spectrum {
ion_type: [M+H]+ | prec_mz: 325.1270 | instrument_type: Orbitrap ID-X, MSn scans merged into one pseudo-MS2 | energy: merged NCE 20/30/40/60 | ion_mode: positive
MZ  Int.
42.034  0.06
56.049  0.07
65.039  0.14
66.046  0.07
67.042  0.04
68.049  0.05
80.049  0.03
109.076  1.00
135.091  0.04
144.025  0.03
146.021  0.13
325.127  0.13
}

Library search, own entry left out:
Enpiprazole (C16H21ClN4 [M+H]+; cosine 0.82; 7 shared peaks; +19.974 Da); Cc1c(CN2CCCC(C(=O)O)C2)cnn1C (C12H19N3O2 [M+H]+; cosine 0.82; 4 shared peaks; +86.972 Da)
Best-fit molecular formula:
C15H15F3N4O
Can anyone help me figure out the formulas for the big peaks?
146.021 C6H3F3N+; 109.076 C6H9N2+; 68.049 C4H6N+; 56.049 C3H6N+; 42.034 C2H4N+
Structure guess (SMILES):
Cn1ncc2c1CCCN(C(=O)c1ncccc1C(F)(F)F)C2
